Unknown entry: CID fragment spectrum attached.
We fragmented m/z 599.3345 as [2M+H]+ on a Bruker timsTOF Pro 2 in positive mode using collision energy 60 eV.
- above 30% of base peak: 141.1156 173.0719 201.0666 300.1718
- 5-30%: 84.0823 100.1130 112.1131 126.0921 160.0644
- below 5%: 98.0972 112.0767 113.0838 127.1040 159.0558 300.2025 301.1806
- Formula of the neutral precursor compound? C17H21N3O2
- Suggested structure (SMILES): c1ccn(-c2ccc(OCC(=O)N3CCC(C)CC3)cc2)n1
